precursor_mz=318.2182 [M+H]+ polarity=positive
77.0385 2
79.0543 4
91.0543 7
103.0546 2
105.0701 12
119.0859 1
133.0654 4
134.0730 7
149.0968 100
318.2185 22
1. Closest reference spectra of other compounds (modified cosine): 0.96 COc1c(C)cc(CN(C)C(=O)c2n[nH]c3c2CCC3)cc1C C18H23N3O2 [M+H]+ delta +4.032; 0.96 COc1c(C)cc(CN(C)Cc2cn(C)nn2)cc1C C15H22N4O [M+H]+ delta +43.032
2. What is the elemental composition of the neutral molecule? C18H27N3O2
3. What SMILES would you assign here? COc1c(C)cc(CN2CCCC(N3CCNC3=O)C2)cc1C
4. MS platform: Bruker timsTOF Pro 2
5. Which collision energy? stepped 20/40/60 eV
6. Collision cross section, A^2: 178.1
